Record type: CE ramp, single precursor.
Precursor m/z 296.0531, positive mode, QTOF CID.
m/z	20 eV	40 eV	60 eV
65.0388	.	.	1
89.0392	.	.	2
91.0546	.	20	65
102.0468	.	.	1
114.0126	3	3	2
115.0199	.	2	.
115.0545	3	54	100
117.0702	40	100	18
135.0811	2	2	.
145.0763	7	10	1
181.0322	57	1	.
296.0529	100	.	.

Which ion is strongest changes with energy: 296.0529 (C12H14N3O2S2+) at the low end, 115.0545 (C9H7+) at the high end.
Adduct	[M+H]+
Fragments	181.0322 C9H9O2S+; 117.0702 C9H9+; 115.0545 C9H7+; 91.0546 C7H7+
Formula	C12H13N3O2S2
Smiles	c1c(S(=O)(=O)N(C)c2nncs2)ccc2c1CCC2
